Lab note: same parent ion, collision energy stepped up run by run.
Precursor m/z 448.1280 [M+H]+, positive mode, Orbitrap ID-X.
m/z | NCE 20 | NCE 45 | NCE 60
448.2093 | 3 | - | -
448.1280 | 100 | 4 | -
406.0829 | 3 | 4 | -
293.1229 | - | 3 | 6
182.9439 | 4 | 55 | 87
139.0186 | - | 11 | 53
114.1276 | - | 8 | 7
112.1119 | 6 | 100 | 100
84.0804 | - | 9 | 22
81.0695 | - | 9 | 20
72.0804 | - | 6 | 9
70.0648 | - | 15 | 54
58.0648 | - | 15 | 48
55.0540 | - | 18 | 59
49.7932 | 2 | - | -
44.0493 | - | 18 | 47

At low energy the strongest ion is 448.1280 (C23H28BrFNO2+), but at high energy 112.1119 (C7H14N+) outgrows it.
Candidate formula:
C23H27BrFNO2
Compound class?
Benzophenones
In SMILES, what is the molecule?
C=CCN(C)CCCCCCOc1ccc(C(=O)c2ccc(Br)cc2)c(F)c1
Compound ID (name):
Ro 48-8071
